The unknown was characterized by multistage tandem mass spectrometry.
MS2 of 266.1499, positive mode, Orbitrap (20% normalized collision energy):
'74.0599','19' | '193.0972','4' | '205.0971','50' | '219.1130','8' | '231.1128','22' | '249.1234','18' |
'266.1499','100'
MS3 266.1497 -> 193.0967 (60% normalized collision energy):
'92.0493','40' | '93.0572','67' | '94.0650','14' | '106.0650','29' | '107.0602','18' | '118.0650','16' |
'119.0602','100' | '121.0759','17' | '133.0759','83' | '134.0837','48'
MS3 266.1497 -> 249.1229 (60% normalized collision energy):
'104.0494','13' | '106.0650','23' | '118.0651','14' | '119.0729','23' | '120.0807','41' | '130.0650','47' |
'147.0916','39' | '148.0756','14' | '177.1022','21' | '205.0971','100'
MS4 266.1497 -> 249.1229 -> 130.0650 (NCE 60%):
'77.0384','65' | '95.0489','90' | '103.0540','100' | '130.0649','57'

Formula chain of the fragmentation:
C13H20N3O3+ -(C3H7NO)-> C10H13N2O2+
C13H20N3O3+ -(H3N)-> C13H17N2O3+ -(C4H9NO3)-> C9H8N+
{"adduct": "[M+H]+", "formula": "C13H19N3O3", "smiles": "NCC(O)CNc1ccc(N2CCOCC2=O)cc1"}
